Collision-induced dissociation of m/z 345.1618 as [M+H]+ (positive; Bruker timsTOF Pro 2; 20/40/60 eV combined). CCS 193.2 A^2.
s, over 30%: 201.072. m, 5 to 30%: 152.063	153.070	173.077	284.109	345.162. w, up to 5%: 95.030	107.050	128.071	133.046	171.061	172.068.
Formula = C19H21FN2O3
Smiles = O=C(CC1CNCCO1)NCc1ccc(Oc2ccc(F)cc2)cc1
